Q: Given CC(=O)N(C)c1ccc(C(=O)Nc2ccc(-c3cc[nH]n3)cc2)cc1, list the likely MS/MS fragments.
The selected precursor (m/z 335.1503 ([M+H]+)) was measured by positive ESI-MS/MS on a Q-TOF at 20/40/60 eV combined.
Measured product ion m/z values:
79.055 <8>
106.066 <14>
108.081 <9>
121.029 <8>
131.061 <6>
134.061 <82>
158.072 <13>
293.140 <100>
335.151 <34>
